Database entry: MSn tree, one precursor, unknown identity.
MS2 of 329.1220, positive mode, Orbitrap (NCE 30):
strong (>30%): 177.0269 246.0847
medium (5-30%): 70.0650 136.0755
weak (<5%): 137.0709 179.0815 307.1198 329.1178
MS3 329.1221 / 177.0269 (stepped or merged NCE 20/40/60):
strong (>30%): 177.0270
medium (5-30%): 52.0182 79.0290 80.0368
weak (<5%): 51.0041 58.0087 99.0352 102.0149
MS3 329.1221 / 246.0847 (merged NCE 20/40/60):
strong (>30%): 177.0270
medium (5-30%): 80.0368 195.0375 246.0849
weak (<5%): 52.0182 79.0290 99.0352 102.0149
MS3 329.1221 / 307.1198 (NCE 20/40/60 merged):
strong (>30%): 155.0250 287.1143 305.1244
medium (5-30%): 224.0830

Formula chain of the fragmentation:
C14H16F3N4O2+, minus C8H12N2O gives C6H4F3N2O+
C14H16F3N4O2+, minus C4H5NO gives C10H11F3N3O+
1. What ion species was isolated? [M+H]+
2. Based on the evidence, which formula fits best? C14H15F3N4O2
3. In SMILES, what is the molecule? Cc1cc(C2CCCN2C(=O)c2cc(C(F)(F)F)nn2C)no1
4. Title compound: 5-METHYL-3-{1-[1-METHYL-3-(TRIFLUOROMETHYL)-1H-PYRAZOLE-5-CARBONYL]PYRROLIDIN-2-YL}-1,2-OXAZOLE
